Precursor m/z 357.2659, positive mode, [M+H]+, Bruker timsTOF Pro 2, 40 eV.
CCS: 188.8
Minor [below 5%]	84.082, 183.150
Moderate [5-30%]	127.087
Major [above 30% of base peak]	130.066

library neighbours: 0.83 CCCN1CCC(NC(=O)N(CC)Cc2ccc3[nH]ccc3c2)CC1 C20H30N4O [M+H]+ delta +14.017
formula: C21H32N4O
fragments: 183.150 C10H19N2O+; 130.066 C9H8N+; 127.087 C6H11N2O+
groups: tertiary amine, urea, benzene ring, indole, piperidine
smiles: c12ccc(CN(CC)C(=O)NC3CCN(C(C)(C)C)CC3)cc1cc[nH]2
